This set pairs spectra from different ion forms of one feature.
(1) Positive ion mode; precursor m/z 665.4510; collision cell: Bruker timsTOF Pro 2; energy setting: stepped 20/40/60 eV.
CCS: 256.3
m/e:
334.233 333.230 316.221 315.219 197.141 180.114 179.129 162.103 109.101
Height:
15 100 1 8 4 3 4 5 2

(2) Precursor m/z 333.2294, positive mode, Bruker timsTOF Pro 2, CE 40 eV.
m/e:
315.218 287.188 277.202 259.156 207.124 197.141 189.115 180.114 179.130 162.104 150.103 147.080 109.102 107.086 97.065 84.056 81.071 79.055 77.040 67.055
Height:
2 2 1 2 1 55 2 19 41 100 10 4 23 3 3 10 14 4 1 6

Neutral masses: 332.2219 from 665.4510 as [2M+H]+, 332.2221 from 333.2294 as [M+H]+.
FORMULA: C18H28N4O2
FRAGMENTS: from the [2M+H]+ precursor, 333.230 C18H29N4O2+; 315.219 C18H27N4O+; 197.141 C9H17N4O+; 179.129 C9H15N4+; 162.103 C9H12N3+
SMILES: Cn1cnnc1C1CC(O)C(CNC(=O)C2(C3CCC3)CCC2)C1
